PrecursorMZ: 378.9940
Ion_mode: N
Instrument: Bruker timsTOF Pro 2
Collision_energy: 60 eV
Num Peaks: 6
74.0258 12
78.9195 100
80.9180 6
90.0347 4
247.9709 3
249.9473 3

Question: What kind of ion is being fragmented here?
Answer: [M-H]-
Question: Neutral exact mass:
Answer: 380.0008
Question: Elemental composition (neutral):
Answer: C15H13BrN2O5
Question: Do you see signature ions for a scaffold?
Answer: 78.9195 = bromide; 74.0258 = glycinate
Question: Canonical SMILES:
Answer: O=C(O)CNC(=O)c1c[nH]cc1-c1cc(Br)c2c(c1)OCCO2
Question: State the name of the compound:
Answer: 2-{[4-(8-bromo-2,3-dihydro-1,4-benzodioxin-6-yl)-1H-pyrrol-3-yl]formamido}acetic acid
